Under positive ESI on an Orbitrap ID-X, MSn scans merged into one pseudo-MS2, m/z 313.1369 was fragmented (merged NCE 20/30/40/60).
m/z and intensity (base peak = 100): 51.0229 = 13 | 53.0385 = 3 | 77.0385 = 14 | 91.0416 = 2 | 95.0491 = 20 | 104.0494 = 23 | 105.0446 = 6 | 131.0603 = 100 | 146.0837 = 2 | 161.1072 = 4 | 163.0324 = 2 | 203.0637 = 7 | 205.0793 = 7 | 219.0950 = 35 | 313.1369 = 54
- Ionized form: [M+H]+
- Which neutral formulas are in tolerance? C18H20N2OS (0.0 ppm), C10H22ClFN6S (-1.0 ppm), C15H21FN2O2S (-3.7 ppm), C12H23Cl2FN4 (+4.0 ppm); 18 CHNOPSFCl formulas within 5 ppm
- Best-fit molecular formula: C18H20N2OS
- Main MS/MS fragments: 205.0793 C11H13N2S+; 203.0637 C11H11N2S+; 131.0603 C8H7N2+; 95.0491 C6H7O+; 77.0385 C6H5+
- Predicted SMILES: Cc1cccc(OCCCSCc2nc3ccccc3[nH]2)c1
